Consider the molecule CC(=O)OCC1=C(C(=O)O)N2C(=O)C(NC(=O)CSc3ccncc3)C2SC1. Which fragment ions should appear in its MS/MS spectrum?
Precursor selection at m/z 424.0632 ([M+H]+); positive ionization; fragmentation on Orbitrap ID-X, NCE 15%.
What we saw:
Small (0-5%):
424.0622 165.0479 226.0226 209.0376
Medium (5-30%):
152.0162 320.0517 141.0479 112.0214 181.0428 364.0412
Large (30-100%):
292.0567
